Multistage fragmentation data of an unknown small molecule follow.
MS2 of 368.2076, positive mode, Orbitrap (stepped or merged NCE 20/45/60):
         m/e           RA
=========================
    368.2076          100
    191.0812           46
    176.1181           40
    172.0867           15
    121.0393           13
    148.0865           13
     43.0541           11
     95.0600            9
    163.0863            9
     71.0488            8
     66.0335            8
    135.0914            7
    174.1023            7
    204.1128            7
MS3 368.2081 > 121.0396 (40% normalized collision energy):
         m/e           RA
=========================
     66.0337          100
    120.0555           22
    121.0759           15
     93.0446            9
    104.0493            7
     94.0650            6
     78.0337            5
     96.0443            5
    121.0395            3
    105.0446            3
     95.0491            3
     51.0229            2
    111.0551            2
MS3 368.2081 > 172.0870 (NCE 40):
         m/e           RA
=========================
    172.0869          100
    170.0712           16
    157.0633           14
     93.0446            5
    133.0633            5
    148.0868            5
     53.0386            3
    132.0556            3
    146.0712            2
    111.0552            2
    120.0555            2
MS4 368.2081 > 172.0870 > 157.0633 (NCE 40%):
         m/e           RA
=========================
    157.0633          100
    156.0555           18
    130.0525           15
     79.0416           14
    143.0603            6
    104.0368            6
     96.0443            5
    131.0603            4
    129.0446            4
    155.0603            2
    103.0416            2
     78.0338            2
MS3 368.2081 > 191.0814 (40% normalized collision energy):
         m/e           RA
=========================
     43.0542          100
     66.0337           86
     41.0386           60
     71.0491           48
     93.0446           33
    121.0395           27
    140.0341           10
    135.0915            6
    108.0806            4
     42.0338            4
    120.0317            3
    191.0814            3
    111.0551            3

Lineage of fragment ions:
C20H26N5O2+ -(C14H21N3O)-> C6H5N2O+
C20H26N5O2+ -(C10H16N2O2)-> C10H10N3+ -(CH3)-> C9H7N3+
C20H26N5O2+ -(C10H15N3)-> C10H11N2O2+
Adduct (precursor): [M+H]+. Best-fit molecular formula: C20H25N5O2. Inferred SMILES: n1ccc(C(=O)Nc2cccnc2N2CCCCC2)cc1NC(=O)C(C)C.
